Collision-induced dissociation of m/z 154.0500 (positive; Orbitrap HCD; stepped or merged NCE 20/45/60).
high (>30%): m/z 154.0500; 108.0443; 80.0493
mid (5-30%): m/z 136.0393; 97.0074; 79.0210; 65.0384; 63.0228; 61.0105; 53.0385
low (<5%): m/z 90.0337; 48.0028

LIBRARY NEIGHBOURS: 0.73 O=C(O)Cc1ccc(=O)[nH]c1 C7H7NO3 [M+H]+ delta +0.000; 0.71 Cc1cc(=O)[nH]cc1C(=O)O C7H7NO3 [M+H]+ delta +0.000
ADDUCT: [M+H]+
NEUTRAL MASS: 153.0426
CANDIDATE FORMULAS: C7H7NO3 (+0.9 ppm), C5H9F2NS (+2.3 ppm)
FORMULA: C7H7NO3
RDBE: 5
CLASS: Benzene and substituted derivatives / Benzoic acids and derivatives
SMILES: Nc1cc(C(=O)O)ccc1O
NAME: 3-Amino-4-hydroxybenzoic acid
REPORTED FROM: Streptomyces griseus
